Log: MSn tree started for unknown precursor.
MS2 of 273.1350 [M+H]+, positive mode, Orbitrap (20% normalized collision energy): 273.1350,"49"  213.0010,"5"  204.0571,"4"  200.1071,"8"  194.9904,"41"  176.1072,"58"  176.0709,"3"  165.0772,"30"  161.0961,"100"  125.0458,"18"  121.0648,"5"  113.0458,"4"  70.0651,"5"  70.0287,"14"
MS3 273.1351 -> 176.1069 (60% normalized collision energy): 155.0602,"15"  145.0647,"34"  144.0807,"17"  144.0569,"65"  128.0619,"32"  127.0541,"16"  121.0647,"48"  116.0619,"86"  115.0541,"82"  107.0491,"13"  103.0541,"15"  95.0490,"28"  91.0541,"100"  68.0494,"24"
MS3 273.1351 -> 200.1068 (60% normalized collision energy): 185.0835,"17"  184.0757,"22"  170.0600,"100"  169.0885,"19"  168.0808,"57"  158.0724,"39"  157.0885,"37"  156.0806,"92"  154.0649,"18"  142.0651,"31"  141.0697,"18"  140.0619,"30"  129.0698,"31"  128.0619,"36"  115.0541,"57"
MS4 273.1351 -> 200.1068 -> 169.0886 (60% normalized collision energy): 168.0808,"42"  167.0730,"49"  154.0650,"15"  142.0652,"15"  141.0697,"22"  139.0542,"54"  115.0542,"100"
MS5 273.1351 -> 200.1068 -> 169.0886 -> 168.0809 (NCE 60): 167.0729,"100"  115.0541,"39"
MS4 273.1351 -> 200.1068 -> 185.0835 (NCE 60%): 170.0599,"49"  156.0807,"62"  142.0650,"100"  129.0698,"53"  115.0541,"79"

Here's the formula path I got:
C14H17N4O2+ -(C3H3N3O)-> C11H14NO+
Anyone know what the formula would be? C14H16N4O2
Structural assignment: COc1ccc(C2CCN(C(=O)c3cn[nH]n3)C2)cc1
